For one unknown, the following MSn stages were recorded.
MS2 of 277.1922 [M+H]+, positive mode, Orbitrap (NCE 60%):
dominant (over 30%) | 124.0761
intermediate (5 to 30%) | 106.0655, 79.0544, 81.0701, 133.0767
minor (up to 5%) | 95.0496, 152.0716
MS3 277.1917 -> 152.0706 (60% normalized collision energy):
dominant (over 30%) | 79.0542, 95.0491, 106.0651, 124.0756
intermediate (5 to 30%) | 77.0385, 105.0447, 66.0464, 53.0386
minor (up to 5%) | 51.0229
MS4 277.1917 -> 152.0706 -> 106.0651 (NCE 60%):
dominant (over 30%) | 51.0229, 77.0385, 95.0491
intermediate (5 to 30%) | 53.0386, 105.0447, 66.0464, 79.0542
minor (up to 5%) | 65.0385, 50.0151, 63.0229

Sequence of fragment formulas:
C16H25N2O2+ -(C8H15N)-> C8H10NO2+ -(CH2O2)-> C7H8N+
Formula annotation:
C16H24N2O2
What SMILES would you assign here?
CCOC1CCCCC1NC(=O)c1ncc(C)cc1C
